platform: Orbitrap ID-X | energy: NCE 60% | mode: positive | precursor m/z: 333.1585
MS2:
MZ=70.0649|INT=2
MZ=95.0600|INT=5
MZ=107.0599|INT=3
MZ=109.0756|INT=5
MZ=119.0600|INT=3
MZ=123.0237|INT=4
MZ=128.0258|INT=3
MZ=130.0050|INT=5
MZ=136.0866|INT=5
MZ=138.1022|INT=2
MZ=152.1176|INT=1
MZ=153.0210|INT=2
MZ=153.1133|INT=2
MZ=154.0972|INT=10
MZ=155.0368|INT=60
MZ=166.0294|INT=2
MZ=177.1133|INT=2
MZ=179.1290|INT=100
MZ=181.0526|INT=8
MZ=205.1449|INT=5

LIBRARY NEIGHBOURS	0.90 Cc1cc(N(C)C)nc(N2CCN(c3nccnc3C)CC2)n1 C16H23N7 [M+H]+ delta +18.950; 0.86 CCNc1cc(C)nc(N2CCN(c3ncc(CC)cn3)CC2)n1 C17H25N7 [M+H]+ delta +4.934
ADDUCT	[M+H]+
NEUTRAL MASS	332.1516
FORMULA	C16H21ClN6
FRAGMENTS	205.1449 C11H17N4+; 181.0526 C9H10ClN2+; 179.1290 C9H15N4+; 155.0368 C7H8ClN2+; 136.0866 C7H10N3+
RDBE	9
GROUPS	pyridine, piperazine, pyrimidine, aryl chloride
SMILES	Cc1cc(N(C)C)nc(N2CCN(c3ccc(Cl)cn3)CC2)n1
